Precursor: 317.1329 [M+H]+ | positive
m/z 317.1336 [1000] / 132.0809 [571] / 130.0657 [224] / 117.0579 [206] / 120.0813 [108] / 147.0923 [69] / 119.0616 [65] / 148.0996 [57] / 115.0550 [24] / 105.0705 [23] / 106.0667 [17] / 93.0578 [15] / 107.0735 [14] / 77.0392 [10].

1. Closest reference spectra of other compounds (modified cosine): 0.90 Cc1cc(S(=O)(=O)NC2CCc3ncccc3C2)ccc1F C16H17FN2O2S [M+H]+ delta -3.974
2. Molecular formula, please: C17H20N2O2S
3. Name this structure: 3-ethyl-N-(5,6,7,8-tetrahydroquinolin-6-yl)benzene-1-sulfonamide
4. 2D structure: CCc1cccc(S(=O)(=O)NC2CCc3ncccc3C2)c1
5. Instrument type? Bruker timsTOF Pro 2
6. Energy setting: stepped 20/40/60 eV
7. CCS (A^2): 178.2
